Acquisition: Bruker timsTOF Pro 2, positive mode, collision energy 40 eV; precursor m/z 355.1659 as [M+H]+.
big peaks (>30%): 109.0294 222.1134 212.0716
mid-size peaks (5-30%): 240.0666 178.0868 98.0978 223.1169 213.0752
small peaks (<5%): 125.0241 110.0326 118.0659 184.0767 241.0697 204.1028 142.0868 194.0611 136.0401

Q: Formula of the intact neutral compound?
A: C20H22N2O4
Q: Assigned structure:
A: CC(O)C1CCN(C(=O)c2occc2CN2C(=O)Cc3ccccc32)C1
